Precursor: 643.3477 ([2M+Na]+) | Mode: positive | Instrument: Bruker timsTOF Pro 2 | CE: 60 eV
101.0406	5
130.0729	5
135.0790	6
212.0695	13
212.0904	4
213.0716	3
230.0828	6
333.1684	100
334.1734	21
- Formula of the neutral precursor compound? C18H22N4O
- For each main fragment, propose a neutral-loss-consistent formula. 333.1684 C18H22N4NaO+
- Output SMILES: Cc1ccccc1C(=O)N1CCCC(c2n[nH]c(C3CC3)n2)C1
